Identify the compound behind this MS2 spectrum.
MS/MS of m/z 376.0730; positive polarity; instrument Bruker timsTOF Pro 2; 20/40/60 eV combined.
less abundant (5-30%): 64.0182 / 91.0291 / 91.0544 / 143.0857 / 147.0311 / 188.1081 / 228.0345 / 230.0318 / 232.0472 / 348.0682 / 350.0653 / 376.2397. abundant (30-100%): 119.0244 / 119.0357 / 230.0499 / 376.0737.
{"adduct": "[M+H]+", "fragments": "230.0499 C11H14Cl2N+; 228.0345 C11H12Cl2N+; 119.0357 C5H3N4+", "diagnostic_ions": "91.0544 = benzyl/tropylium", "formula": "C17H15Cl2N5O", "groups": "amide; benzene ring; pyridine; piperidine; aryl chloride", "smiles": "O=C(c1ccc2[nH]nnc2n1)N1CCC(c2c(Cl)cccc2Cl)CC1", "name": "4-(2,6-dichlorophenyl)-1-{1H-[1,2,3]triazolo[4,5-b]pyridine-5-carbonyl}piperidine"}
